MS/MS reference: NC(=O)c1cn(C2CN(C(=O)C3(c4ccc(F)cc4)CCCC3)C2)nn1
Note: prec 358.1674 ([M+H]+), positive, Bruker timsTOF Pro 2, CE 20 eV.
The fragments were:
109.0473 (0.02)(C7H6F+) 163.0928 (1.00)(C11H12F+) 168.0889 (0.13) 302.1669 (0.10) 330.1639 (0.03) 358.1687 (0.05)(C18H21FN5O2+)
